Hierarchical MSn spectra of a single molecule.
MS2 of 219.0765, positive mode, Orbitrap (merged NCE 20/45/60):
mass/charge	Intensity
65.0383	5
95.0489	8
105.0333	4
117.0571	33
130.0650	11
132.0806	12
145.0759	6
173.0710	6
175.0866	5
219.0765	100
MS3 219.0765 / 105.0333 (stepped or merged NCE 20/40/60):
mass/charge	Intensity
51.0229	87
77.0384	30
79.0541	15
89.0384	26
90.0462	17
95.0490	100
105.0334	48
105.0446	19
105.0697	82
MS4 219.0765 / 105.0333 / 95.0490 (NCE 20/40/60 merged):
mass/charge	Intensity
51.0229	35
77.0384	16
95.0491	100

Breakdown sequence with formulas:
C11H11N2O3+, minus C4H6N2O2 gives C7H5O+
1. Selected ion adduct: [M+H]+
2. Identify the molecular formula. C11H10N2O3
3. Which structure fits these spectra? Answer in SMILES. Cc1c[nH]c(=O)n1-c1ccc(C(=O)O)cc1
